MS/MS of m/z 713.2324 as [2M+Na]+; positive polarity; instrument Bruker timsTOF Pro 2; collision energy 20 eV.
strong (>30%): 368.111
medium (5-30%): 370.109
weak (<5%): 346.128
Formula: C16H21F2NO3S
